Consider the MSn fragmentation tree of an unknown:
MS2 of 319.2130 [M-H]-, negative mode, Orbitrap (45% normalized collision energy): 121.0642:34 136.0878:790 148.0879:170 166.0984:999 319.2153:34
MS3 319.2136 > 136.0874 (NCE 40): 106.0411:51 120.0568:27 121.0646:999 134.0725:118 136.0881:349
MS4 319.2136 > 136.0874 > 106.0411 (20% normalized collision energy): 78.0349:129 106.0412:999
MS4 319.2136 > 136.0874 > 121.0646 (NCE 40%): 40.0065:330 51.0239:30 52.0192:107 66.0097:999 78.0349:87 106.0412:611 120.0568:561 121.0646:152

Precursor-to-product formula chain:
C17H27N4O2- -(C10H17NO2)-> C7H10N3- -(C2H6)-> C5H4N3-
C17H27N4O2- -(C10H17NO2)-> C7H10N3- -(CH3)-> C6H7N3-
Assigned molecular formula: C17H28N4O2. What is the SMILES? O=C(Cc1nc(C2CCOCC2)n[nH]1)NCCCC1CCCC1. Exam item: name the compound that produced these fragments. N-(3-cyclopentylpropyl)-2-[5-(oxan-4-yl)-4H-1,2,4-triazol-3-yl]acetamide.
